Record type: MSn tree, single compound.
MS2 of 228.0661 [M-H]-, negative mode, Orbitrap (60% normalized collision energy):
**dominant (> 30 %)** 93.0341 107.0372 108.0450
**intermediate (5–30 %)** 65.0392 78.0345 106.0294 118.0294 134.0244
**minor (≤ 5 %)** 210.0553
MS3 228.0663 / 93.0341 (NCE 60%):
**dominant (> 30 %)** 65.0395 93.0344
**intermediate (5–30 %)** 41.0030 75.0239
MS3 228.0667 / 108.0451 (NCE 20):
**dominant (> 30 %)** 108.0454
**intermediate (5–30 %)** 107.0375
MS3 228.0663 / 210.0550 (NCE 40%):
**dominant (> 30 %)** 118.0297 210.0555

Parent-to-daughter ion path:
C13H10NO3-, minus C7H5NO2 gives C6H5O-
C13H10NO3-, minus C7H4O2 gives C6H6NO-
C13H10NO3-, minus H2O gives C13H8NO2-
Question: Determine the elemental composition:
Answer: C13H11NO3
Question: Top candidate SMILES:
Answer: c1cc(O)ccc1NC(=O)c1ccccc1O
Question: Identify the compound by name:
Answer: osalmid
